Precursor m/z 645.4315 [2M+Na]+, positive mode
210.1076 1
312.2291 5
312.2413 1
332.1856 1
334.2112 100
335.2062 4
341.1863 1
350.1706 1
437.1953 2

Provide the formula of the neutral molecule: C16H29N3O3. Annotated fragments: 334.2112 C16H29N3NaO3+. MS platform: Bruker timsTOF Pro 2. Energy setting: 40 eV. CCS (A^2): 246.2.
